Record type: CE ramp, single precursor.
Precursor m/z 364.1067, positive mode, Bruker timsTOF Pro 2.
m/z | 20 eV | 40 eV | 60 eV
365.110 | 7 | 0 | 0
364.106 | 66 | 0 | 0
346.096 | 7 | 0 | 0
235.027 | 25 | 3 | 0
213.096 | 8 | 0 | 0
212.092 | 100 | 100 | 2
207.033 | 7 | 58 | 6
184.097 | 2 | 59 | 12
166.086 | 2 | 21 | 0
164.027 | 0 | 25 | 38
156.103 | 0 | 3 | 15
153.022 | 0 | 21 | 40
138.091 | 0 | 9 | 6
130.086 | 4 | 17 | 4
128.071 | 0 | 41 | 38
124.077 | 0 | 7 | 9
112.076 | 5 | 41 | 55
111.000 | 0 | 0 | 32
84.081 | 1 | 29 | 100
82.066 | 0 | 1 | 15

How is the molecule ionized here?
[M+H]+
Major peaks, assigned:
235.027 C11H8ClN2O2+, 207.033 C10H8ClN2O+, 184.097 C9H14NO3+, 166.086 C9H12NO2+, 156.103 C8H14NO2+, 153.022 C7H6ClN2+, 130.086 C6H12NO2+, 128.071 C6H10NO2+
So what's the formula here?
C17H18ClN3O4
Best-matching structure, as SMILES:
O=C(O)C1CCCN(C(=O)CCc2nc(-c3ccc(Cl)cc3)no2)C1
